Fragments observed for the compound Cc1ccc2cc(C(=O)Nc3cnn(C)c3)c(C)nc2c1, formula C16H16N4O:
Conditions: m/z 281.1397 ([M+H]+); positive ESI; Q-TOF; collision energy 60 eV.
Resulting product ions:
115.0544:16 127.0547:27[C10H7+] 128.0624:59 129.0699:49 140.0502:19[C10H6N+] 141.0575:100[C10H7N+] 154.0657:21[C11H8N+] 156.0811:56[C11H10N+]
Collision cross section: 170.7
